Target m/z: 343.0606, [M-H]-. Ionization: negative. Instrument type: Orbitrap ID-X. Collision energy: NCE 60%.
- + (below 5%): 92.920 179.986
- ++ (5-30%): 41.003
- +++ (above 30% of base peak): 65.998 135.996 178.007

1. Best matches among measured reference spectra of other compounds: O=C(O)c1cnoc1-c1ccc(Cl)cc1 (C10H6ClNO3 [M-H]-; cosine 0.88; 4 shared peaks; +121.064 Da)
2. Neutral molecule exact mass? 344.0676
3. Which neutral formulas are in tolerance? C16H13ClN4O3 (+0.8 ppm), C15H13N4O4P (+1.3 ppm), C14H17F5S2 (-3.8 ppm); 56 CHNOPSFCl formulas within 5 ppm
4. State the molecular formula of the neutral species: C16H13ClN4O3
5. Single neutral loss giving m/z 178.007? C7H7N3O2
6. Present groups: amide, benzene ring, aryl chloride
7. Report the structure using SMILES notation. Cn1nc(C(=O)NCc2cc(-c3ccc(Cl)cc3)on2)ccc1=O
